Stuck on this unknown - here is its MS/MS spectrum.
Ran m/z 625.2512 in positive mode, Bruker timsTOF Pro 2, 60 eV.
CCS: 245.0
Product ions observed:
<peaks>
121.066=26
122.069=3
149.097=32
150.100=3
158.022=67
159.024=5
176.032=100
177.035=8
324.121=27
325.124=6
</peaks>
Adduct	[2M+Na]+
Formula	C17H19NO4
Smiles	c1(C(C)COC(=O)c2ccc(C)[nH]c2=O)ccc(OC)cc1
